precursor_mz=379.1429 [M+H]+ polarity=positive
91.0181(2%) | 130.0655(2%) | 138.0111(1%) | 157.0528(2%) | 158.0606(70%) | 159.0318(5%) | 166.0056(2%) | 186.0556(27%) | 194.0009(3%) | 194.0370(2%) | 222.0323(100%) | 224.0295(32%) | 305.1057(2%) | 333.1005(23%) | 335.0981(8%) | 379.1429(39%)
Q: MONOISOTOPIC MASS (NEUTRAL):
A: 378.1346
Q: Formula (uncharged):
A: C19H23ClN2O4
Q: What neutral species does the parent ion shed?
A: C2H6O (ethanol) to 333.1005
Q: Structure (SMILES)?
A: CCOC(=O)C1CCCN(C(=O)c2ccc(Cl)c(N3CCCC3=O)c2)C1
Q: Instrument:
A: Bruker timsTOF Pro 2
Q: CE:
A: stepped 20/40/60 eV
Q: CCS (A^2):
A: 189.5
